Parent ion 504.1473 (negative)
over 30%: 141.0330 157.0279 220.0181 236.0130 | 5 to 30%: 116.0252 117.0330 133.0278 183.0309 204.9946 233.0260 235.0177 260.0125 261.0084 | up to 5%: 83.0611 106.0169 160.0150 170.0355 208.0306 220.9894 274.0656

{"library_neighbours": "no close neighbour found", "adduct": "[M-H]-", "neutral_mass": "505.1544", "candidate_formulas": "C21H24FN7O5S (+0.4 ppm), C16H22ClF6N9O (+1.1 ppm), C14H27ClF6N7O2P (-2.1 ppm), C19H31Cl2F2N3O6 (-2.4 ppm), C19H36ClNO8S2 (-5.0 ppm); 187 CHNOPSFCl formulas within 5 ppm", "formula": "C21H24FN7O5S", "precursor_ion": "C21H23FN7O5S-", "class": "Benzenoids > Benzene and substituted derivatives > Benzenesulfonyl compounds", "smiles": "CC(C)c1noc(C2CCN(c3ncnc(Nc4ccc(S(C)(=O)=O)cc4F)c3[N+](=O)[O-])CC2)n1", "instrument": "Orbitrap ID-X", "collision_energy": "45% (normalized)"}
